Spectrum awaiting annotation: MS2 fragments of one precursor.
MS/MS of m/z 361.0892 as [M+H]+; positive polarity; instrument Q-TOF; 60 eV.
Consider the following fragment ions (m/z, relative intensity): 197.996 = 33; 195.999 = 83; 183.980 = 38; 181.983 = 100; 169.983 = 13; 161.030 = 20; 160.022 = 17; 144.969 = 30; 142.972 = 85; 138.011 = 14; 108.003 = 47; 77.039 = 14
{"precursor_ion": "C17H18ClN4OS+", "formula": "C17H17ClN4OS", "rdbe": "11", "smiles": "C#CCCC1(CCNC(=O)CCc2nc3cc(Cl)ccc3s2)N=N1"}
